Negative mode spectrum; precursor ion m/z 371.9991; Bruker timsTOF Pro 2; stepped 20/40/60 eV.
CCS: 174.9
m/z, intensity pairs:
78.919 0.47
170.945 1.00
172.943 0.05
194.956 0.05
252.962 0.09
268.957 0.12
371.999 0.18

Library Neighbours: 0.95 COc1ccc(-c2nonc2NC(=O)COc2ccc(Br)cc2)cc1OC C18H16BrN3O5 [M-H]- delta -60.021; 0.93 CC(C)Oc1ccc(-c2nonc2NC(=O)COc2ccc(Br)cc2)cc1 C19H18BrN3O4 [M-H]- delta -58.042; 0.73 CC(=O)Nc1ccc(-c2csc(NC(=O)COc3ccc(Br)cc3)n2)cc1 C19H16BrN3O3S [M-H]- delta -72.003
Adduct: [M-H]-
Formula: C16H12BrN3O3
Fragments: 170.945 C6H4BrO-; 78.919 Br-
Rdbe: 12
Smiles: O=C(COc1ccc(Br)cc1)Nc1nonc1-c1ccccc1
